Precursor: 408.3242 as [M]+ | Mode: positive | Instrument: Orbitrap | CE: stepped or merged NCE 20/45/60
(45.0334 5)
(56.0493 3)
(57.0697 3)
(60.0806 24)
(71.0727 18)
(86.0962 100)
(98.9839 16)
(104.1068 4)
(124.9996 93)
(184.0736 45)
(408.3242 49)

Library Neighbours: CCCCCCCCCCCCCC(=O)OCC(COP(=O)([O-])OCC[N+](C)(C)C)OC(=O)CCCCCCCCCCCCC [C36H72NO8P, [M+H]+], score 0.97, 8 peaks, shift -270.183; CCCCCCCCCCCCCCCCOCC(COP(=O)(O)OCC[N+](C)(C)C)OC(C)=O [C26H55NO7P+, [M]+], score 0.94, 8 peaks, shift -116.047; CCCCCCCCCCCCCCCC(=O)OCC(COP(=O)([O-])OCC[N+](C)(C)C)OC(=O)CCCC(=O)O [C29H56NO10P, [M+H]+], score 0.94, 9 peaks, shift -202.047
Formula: C21H47NO4P+
Class: Organic nitrogen compounds > Organonitrogen compounds > Quaternary ammonium salts
Np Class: Fatty acids / Glycerophospholipids / Glycerophosphocholines
Name: Miltefosine
Smiles: CCCCCCCCCCCCCCCCOP(=O)(O)OCC[N+](C)(C)C
